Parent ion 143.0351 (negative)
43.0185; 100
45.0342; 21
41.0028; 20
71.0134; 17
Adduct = [M-H]-
Candidate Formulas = C6H8O4 (+0.8 ppm)
Formula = C6H8O4
Class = Fatty Acyls / Fatty acid esters
Name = Monoethyl
Smiles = OC(=O)C=CC(=O)OCC
Instrument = Orbitrap ID-X
Collision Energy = 60% (normalized)
